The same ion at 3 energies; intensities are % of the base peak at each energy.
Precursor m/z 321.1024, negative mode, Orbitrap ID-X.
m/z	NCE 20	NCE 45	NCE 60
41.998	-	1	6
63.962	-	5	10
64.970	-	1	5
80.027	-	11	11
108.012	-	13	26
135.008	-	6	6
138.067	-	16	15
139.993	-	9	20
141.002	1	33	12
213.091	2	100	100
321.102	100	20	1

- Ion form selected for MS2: [M-H]-
- Give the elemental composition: C14H18N4O3S
- Translate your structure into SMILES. Cc1cc(NC(=O)c2ccc(S(=O)(=O)N(C)C)cc2)n(C)n1
